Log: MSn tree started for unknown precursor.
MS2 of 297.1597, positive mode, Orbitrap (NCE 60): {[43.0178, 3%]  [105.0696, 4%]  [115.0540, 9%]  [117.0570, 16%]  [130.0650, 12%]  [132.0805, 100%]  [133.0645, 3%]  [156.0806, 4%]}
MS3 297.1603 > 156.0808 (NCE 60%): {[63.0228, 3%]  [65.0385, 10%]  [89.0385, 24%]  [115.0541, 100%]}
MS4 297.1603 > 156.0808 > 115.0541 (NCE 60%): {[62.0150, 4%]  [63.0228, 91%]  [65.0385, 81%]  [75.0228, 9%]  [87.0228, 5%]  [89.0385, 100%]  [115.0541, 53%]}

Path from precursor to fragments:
C18H21N2O2+ -(C7H11NO2)-> C11H10N+ -(C2H3N)-> C9H7+
adduct	[M+H]+
formula	C18H20N2O2
smiles	CC(=O)N1CCC(NCc2cccc(O)c2)c2ccccc21
